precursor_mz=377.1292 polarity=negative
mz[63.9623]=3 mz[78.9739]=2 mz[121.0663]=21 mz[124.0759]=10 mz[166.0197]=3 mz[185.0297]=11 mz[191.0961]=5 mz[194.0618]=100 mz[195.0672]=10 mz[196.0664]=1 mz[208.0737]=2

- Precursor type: [M-H]-
- Formula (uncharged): C17H22N4O4S
- What's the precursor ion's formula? C17H21N4O4S-
- Assign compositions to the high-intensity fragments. 121.0663 C8H9O-
- What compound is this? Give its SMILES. COc1cccc(CS(=O)(=O)NC2CCCN(c3ccnn3C)C2=O)c1
- Instrument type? Bruker timsTOF Pro 2
- CE: 40 eV
- CCS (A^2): 191.9
